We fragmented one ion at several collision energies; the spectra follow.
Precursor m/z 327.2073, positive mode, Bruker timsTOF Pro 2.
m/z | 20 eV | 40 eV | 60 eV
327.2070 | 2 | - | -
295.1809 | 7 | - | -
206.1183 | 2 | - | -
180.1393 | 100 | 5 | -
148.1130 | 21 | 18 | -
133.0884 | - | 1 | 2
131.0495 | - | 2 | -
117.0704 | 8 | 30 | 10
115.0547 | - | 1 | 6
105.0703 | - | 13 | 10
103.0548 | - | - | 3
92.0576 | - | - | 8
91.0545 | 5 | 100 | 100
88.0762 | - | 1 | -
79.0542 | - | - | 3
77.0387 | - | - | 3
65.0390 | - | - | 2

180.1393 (C11H18NO+) dominates at low energy and 91.0545 (C7H7+) at high energy.
Q: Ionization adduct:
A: [M+H]+
Q: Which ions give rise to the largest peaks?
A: 180.1393 C11H18NO+, 148.1130 C10H14N+, 117.0704 C9H9+, 105.0703 C8H9+, 91.0545 C7H7+
Q: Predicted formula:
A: C20H26N2O2
Q: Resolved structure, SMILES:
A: COCC(Cc1ccccc1)N(C)C(=O)NCc1cccc(C)c1
